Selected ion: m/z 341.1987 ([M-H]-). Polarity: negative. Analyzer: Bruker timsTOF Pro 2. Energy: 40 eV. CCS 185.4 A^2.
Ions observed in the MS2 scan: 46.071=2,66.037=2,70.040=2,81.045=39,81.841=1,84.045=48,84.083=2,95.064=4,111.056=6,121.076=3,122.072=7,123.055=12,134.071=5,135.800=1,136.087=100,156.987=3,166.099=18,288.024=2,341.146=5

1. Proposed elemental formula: C19H26N4O2
2. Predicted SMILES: c1(C2CN(C(=O)NCc3c(C)cc(C)cc3C)CCO2)ccnn1C
